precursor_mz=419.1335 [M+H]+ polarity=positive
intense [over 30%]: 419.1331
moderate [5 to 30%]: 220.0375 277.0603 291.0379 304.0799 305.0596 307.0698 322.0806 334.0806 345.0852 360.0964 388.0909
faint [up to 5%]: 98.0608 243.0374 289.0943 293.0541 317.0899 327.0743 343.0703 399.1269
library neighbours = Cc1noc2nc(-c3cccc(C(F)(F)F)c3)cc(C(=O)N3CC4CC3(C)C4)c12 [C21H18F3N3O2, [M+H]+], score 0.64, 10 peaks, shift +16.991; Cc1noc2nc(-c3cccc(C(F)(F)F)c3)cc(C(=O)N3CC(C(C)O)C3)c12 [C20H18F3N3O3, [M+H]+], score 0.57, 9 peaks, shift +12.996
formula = C20H17F3N4O3
groups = amide; benzene ring; pyridine; trifluoromethyl
name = 2-(1-{3-methyl-6-[3-(trifluoromethyl)phenyl]-[1,2]oxazolo[5,4-b]pyridine-4-carbonyl}azetidin-3-yl)acetamide
smiles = Cc1noc2nc(-c3cccc(C(F)(F)F)c3)cc(C(=O)N3CC(CC(N)=O)C3)c12
instrument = Bruker timsTOF Pro 2
collision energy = stepped 20/40/60 eV
ccs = 196.5
